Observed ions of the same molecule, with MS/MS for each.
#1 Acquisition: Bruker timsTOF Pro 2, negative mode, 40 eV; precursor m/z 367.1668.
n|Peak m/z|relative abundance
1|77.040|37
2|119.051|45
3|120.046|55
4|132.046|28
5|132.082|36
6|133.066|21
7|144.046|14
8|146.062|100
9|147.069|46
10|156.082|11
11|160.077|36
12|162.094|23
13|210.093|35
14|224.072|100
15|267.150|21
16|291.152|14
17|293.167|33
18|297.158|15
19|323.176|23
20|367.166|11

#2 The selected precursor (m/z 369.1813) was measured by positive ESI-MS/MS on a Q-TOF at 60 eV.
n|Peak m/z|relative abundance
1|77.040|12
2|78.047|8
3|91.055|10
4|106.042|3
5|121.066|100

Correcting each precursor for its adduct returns 368.1741 from 367.1668 as [M-H]-, 368.1740 from 369.1813 as [M+H]+.
Formula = C21H24N2O4
Fragments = from the [M+H]+ precursor, 121.066 C8H9O+; 91.055 C7H7+; 78.047 C6H6+; 77.040 C6H5+
Smiles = COc1ccc(CN2CCCN(C(=O)c3cccc(C(=O)O)c3)CC2)cc1
Name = 3-{4-[(4-methoxyphenyl)methyl]-1,4-diazepane-1-carbonyl}benzoic acid
